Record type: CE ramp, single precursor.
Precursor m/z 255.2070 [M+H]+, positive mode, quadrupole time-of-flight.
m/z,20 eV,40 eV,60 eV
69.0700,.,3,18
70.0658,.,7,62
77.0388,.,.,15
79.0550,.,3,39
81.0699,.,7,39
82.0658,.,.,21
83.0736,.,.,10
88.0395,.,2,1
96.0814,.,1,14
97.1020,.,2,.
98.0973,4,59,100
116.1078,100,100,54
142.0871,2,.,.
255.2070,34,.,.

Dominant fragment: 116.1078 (C6H14NO+) at low energy, 98.0973 (C6H12N+) at high energy.
Fragments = 116.1078 C6H14NO+; 98.0973 C6H12N+; 96.0814 C6H10N+; 82.0658 C5H8N+; 81.0699 C6H9+; 79.0550 C6H7+; 77.0388 C6H5+; 70.0658 C4H8N+
Formula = C14H26N2O2
Smiles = O=C(NC1CCCCCC1)N1CCCC(CO)C1
Name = N-cycloheptyl-3-(hydroxymethyl)piperidine-1-carboxamide
